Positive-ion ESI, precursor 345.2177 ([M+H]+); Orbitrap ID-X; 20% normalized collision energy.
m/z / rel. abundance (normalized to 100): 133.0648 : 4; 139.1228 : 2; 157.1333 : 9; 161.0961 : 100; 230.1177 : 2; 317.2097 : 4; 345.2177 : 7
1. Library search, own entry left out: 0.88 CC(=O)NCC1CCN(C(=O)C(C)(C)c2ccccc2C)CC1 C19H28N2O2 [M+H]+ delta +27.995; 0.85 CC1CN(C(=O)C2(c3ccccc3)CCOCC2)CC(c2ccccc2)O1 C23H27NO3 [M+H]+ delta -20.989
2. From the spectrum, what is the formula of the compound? C20H28N2O3
3. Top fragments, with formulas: 161.0961 C11H13O+; 157.1333 C8H17N2O+; 133.0648 C9H9O+
4. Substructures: amide, methoxy, benzene ring, piperidine
5. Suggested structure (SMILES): COc1ccc(C2(C(=O)N3CCC(N(C)C(C)=O)CC3)CCC2)cc1
